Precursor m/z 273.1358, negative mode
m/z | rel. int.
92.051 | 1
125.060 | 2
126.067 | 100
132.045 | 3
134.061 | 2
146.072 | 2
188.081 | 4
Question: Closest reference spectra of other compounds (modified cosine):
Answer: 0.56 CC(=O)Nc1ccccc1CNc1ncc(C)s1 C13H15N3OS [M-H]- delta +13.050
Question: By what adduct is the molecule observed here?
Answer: [M-H]-
Question: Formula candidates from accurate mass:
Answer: C14H18N4O2 (+0.4 ppm), C14H26OS2 (+2.1 ppm), C9H18F4N4O (+5.1 ppm), C12H17F3N4 (+9.3 ppm); 13 CHNOPSFCl formulas within 10 ppm
Question: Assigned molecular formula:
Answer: C14H18N4O2
Question: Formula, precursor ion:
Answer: C14H17N4O2-
Question: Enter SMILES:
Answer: CCCc1nnc(NCc2ccc(NC(C)=O)cc2)o1
Question: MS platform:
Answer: Bruker timsTOF Pro 2
Question: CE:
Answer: 40 eV
Question: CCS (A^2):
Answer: 176.7
